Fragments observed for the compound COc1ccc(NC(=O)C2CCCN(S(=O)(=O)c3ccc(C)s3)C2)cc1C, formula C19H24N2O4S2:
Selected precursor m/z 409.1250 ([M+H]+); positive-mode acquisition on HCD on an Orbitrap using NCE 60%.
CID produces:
53.038=6.8 C4H5+
56.049=2.5 C3H6N+
58.995=2.9
82.065=4.2 C5H8N+
83.073=2.3 C5H9N+
84.081=8.7 C5H10N+
85.010=7.6 C4H5S+
97.010=12.8 C5H5S+
111.026=3.4
113.005=50.3
137.042=3.0
138.091=9.8 C8H12NO+
159.104=2.3 C11H13N+
160.973=100.0 C5H5O2S2+
190.000=3.3 C6H8NO2S2+
192.084=15.8
